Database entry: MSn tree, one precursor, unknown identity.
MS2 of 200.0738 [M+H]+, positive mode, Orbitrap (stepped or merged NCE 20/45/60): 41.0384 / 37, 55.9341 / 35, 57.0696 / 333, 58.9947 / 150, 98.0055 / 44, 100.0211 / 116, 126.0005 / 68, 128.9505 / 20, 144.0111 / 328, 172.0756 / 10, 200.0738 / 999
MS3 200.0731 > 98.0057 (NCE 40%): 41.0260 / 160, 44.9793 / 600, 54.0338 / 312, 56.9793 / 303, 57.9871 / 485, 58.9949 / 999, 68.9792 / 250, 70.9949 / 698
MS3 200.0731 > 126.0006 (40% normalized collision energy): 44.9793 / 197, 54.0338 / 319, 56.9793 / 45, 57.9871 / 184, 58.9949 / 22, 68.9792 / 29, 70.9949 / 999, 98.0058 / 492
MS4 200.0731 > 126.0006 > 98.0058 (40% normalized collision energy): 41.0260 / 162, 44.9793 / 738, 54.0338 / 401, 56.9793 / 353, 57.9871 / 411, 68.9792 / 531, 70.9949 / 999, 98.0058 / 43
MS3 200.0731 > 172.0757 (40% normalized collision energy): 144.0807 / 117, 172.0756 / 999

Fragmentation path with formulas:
C9H14NO2S+ -(C5H10O2)-> C4H4NS+
C9H14NO2S+ -(C4H10O)-> C5H4NOS+ -(CO)-> C4H4NS+
1. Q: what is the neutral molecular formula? C9H13NO2S
2. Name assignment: 2-(2,2-dimethylpropyl)-1,3-thiazole-5-carboxylic acid
3. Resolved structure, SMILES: CC(C)(C)Cc1ncc(C(=O)O)s1
